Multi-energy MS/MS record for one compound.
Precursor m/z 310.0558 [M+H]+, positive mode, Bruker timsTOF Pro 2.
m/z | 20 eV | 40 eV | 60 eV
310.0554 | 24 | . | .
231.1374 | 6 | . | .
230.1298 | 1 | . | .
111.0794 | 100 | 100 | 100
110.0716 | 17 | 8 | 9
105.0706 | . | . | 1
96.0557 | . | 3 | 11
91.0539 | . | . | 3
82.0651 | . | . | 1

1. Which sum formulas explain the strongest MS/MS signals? 110.0716 C5H8N3+, 96.0557 C4H6N3+
2. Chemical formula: C13H16BrN3O
3. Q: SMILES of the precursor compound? Cc1cc(OCc2nnc(C)n2C)c(C)cc1Br
